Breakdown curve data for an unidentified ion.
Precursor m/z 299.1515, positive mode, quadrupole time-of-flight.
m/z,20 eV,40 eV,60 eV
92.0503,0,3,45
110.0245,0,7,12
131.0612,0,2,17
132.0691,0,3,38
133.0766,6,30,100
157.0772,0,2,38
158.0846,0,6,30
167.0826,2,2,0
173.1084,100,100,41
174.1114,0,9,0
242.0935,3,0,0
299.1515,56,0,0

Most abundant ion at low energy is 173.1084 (C11H13N2+); at high energy it is 133.0766 (C8H9N2+).
So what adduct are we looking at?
[M+H]+
List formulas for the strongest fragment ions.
173.1084 C11H13N2+, 158.0846 C10H10N2+, 157.0772 C10H9N2+, 133.0766 C8H9N2+, 132.0691 C8H8N2+, 131.0612 C8H7N2+, 110.0245 C5H4NO2+
Which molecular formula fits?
C16H18N4O2
Structure, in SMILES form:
Cc1cc(C(=O)NC(C)(C)c2nc3ccccc3n2C)on1
